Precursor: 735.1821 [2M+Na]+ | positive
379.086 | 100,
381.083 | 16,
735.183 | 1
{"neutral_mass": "356.0961", "formula": "C16H21ClN2O3S", "precursor_ion": "C32H42Cl2N4NaO6S2+", "rdbe": "7", "instrument": "Bruker timsTOF Pro 2", "collision_energy": "20 eV", "ccs": "254.2"}
